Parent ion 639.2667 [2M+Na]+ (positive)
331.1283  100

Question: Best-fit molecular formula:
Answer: C16H16N6O
Question: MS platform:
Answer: Bruker timsTOF Pro 2
Question: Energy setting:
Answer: 20/40/60 eV combined
Question: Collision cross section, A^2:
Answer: 236.6
